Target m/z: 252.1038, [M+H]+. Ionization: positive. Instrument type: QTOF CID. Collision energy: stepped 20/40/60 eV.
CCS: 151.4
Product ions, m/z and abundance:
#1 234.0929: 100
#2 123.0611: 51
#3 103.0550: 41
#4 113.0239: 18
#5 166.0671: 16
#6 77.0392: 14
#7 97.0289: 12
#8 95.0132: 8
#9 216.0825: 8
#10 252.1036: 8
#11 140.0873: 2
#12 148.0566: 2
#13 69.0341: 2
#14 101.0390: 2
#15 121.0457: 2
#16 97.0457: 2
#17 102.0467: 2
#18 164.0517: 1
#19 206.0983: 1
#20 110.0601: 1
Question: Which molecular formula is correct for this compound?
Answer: C13H14FNO3
Question: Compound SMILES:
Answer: Fc1ccccc1CCNC(=O)C1(C(=O)O)CC1
Question: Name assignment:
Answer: 1-{[2-(2-fluorophenyl)ethyl]carbamoyl}cyclopropane-1-carboxylic acid
